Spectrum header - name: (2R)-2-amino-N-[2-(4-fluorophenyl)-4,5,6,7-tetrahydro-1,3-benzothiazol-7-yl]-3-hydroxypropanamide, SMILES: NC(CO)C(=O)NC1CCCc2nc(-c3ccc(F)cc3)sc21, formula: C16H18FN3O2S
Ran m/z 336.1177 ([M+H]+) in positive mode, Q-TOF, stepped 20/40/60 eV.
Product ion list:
+++ (over 30%): m/z 232.0597 [C13H11FNS+] 336.1186 [C16H19FN3O2S+]
++ (5 to 30%): m/z 111.0297 205.0358 [C11H8FNS+] 218.0456 [C12H9FNS+] 221.0558 [C11H10FN2S+] 247.0713 [C13H12FN2S+]
+ (up to 5%): m/z 138.9993 163.0680 230.0419 [C13H9FNS+] 233.0762
Ion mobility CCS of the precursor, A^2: 131.9
